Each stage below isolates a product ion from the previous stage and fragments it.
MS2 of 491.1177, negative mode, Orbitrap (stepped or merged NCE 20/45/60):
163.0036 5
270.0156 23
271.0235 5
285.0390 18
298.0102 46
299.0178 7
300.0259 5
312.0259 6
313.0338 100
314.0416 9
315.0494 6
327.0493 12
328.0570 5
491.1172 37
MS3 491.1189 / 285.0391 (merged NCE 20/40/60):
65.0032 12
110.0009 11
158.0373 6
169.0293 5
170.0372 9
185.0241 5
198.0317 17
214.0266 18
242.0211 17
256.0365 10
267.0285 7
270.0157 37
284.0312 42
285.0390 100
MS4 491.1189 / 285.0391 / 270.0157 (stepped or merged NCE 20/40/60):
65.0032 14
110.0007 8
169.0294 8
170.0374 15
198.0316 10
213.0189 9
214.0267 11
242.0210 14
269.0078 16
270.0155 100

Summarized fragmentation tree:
C23H23O12-, minus C8H14O6 gives C15H9O6-, minus CH3 gives C14H6O6-
adduct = [M-H]-
formula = C23H24O12
np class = Shikimates and Phenylpropanoids / Flavonoids
smiles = COc1cc(-c2cc(=O)c3c(O)c(OC)c(OC4OC(CO)C(O)C(O)C4O)cc3o2)ccc1O
name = jaceoside
reported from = Centaurea virgata, Centaurea kilaea and others
